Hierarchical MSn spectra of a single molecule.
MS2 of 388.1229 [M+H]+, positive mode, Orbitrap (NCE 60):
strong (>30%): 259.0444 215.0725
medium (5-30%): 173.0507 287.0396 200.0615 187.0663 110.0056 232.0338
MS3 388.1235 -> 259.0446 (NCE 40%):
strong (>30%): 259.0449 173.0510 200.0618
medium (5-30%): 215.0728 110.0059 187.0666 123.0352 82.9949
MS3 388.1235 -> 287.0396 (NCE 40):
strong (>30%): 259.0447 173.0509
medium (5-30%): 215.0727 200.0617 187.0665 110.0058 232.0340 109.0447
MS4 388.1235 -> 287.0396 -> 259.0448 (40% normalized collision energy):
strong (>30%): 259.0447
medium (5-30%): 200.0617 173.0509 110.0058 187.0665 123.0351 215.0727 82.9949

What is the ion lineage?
C18H19FN5O2S+ -(C6H11NO2)-> C12H8FN4S+
C18H19FN5O2S+ -(C5H11NO)-> C13H8FN4OS+ -(CO)-> C12H8FN4S+
State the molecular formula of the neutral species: C18H18FN5O2S. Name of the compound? 2-{[6-(4-fluorophenyl)-[1,2,4]triazolo[4,3-b]pyridazin-3-yl]sulfanyl}-N-[(oxolan-2-yl)methyl]acetamide. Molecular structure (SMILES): O=C(CSc1nnc2ccc(-c3ccc(F)cc3)nn12)NCC1CCCO1.
